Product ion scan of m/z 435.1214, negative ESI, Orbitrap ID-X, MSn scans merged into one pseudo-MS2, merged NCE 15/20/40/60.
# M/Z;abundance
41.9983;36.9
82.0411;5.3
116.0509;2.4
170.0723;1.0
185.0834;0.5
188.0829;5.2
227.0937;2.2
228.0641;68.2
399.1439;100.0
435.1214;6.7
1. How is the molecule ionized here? [M+Cl]-
2. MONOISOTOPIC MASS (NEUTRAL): 400.1511
3. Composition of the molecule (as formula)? C21H19F3N4O
4. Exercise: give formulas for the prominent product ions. 399.1439 C21H18F3N4O-; 228.0641 C11H9F3NO-; 82.0411 C3H4N3-; 41.9983 CNO-
5. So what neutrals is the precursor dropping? ClH (hydrogen chloride) to 399.1439
6. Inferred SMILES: Cc1nc(C(NC(=O)C2CC2c2ccc(C(F)(F)F)cc2)c2ccccc2)n[nH]1
